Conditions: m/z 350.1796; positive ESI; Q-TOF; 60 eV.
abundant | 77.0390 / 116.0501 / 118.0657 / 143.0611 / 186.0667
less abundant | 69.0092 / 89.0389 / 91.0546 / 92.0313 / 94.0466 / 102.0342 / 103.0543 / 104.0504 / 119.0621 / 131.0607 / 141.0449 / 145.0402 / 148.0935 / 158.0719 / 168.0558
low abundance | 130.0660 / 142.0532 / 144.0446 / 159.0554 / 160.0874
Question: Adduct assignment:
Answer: [M+H]+
Question: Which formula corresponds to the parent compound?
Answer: C17H21F2N5O
Question: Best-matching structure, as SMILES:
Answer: c1(-n2ccc(NC(=O)NC3CCN(CC(F)F)CC3)n2)ccccc1
